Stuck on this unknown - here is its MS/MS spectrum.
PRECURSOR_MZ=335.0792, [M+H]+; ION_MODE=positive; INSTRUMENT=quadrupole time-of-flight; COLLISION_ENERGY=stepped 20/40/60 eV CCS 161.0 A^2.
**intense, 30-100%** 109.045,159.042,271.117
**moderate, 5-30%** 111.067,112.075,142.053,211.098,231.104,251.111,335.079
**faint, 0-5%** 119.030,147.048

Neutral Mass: 334.0711
Precursor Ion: C12H14F3N4O2S+
Fragments: 159.042 C8H6F3+; 111.067 C4H7N4+; 109.045 C7H6F+
Formula: C12H13F3N4O2S
Rdbe: 7
Groups: aniline nitrogen, sulfonamide, benzene ring, trifluoromethyl
Smiles: Cc1nc(NS(=O)(=O)Cc2ccccc2C(F)(F)F)n(C)n1
Name: N-(1,3-dimethyl-1H-1,2,4-triazol-5-yl)-1-[2-(trifluoromethyl)phenyl]methanesulfonamide
